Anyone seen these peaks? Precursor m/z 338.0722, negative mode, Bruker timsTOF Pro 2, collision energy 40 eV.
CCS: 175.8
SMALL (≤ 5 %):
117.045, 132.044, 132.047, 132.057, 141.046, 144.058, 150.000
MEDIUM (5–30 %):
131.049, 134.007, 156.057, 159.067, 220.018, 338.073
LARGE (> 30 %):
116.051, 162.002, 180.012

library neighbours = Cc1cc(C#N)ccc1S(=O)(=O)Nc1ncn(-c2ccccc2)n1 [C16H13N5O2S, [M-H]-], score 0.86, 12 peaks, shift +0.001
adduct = [M-H]-
formula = C16H13N5O2S
fragments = 180.012 C8H6NO2S-; 162.002 C8H4NOS-; 116.051 C8H6N-
smiles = Cc1ccc(C#N)cc1S(=O)(=O)Nc1ncn(-c2ccccc2)n1
